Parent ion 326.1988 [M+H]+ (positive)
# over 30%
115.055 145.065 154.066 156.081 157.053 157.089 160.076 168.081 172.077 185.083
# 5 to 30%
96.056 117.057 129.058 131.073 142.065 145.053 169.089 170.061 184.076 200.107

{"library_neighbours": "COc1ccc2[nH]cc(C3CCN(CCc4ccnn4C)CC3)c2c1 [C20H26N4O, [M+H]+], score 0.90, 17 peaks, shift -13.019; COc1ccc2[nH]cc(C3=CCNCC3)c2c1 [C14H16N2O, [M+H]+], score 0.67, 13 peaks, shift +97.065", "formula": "C18H23N5O", "fragments": "172.077 C11H10NO+; 157.089 C11H11N+; 156.081 C11H10N+; 154.066 C11H8N+; 145.065 C10H9O+", "smiles": "COc1ccc2[nH]cc(C3CCN(Cc4cnnn4C)CC3)c2c1", "instrument": "Bruker timsTOF Pro 2", "collision_energy": "60 eV", "ccs": "179.9"}
